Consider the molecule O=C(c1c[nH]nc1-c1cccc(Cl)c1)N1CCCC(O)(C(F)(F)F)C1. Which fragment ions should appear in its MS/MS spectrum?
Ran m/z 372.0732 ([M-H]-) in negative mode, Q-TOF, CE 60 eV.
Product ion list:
148.008[100],177.022[87],302.071[73],176.015[45]
68.995[37],98.060[22],284.058[19],203.003[19]
CCS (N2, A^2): 178.0
